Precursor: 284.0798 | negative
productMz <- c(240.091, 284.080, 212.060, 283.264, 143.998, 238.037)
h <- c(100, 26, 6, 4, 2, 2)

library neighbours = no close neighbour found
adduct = [M-H]-
formula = C12H16ClN3O3
fragments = 240.091 C11H15ClN3O-, 212.060 C9H11ClN3O-
smiles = CCOc1nc(N2CCCC(C(=O)O)C2)ncc1Cl
instrument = Bruker timsTOF Pro 2
collision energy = 20 eV
ccs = 178.3
